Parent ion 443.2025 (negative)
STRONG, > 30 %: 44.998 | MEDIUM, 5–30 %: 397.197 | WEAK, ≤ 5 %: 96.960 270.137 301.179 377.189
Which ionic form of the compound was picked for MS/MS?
[M+HCOO]-
Which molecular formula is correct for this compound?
C18H25F3N6O
Contained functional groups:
amide; pyrazole; trifluoromethyl
Structure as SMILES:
CCCN(CCC)C(=O)c1cc2n(n1)C(C(F)(F)F)CC(c1cnn(C)c1)N2
Which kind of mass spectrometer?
Orbitrap ID-X
Energy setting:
stepped or merged NCE 15/20/60
